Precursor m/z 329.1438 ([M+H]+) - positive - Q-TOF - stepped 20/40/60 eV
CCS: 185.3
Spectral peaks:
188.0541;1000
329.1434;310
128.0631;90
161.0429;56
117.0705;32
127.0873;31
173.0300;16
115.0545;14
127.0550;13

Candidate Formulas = C17H20N4OS (+2.3 ppm), C16H24O5S (+6.3 ppm), C14H26F2O2S2 (+7.0 ppm), C15H30Cl2OS (-8.9 ppm), C11H25ClN4O3S (+8.9 ppm); 49 CHNOPSFCl formulas within 10 ppm
Formula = C17H20N4OS
Smiles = Cc1ncsc1-c1ccc(CN2CC(N3CCNC3=O)C2)cc1
